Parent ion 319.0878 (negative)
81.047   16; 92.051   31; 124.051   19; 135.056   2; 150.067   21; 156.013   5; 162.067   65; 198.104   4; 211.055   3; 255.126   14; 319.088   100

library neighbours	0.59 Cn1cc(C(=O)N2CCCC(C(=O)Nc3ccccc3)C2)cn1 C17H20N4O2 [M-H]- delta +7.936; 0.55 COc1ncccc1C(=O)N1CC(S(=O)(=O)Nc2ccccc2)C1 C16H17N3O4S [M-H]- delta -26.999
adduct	[M-H]-
neutral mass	320.0943
formula	C14H16N4O3S
precursor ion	C14H15N4O3S-
fragments	162.067 C8H8N3O-; 150.067 C7H8N3O-; 124.051 C5H6N3O-; 92.051 C6H6N-; 81.047 C4H5N2-
rdbe	9
smiles	Cc1cc(C(=O)N2CC(S(=O)(=O)Nc3ccccc3)C2)[nH]n1
instrument	Bruker timsTOF Pro 2
collision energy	20 eV
ccs	175.0
